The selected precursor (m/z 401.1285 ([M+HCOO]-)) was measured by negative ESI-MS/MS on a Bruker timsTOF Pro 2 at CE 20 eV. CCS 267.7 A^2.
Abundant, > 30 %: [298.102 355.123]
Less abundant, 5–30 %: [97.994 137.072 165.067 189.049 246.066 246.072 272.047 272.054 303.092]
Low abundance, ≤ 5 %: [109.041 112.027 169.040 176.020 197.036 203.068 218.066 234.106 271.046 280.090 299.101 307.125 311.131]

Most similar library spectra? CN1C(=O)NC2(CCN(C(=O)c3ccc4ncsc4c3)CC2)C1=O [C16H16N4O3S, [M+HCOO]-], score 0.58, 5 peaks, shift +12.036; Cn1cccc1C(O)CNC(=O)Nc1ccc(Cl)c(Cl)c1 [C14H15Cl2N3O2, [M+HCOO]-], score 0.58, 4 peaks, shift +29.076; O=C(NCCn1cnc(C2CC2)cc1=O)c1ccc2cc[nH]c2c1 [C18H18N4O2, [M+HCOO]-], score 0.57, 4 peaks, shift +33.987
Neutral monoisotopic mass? 356.1307
Candidate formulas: C18H20N4O2S (-1.1 ppm), C9H22FN8O2PS (-1.4 ppm), C15H26F2O3S2 (+3.2 ppm), C12H22ClF5N2O2 (+3.7 ppm), C14H28O6S2 (-6.8 ppm); 80 CHNOPSFCl formulas within 10 ppm
Which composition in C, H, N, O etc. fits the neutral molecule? C18H20N4O2S
Ion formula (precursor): C19H21N4O4S-
Peak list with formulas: 355.123 C18H19N4O2S-; 303.092 C14H15N4O2S-; 298.102 C16H16N3OS-; 189.049 C10H9N2S-; 165.067 C8H9N2O2-
What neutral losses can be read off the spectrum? CH2O2 (formic acid from the adduct) to 355.123
Deduced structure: c1cc(C(=O)N(CC#CC)CC(=O)NC)cc(-n2ccnc2SC)c1
Common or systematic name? 2-[N-(but-2-yn-1-yl)-1-{3-[2-(methylsulfanyl)-1H-imidazol-1-yl]phenyl}formamido]-N-methylacetamide
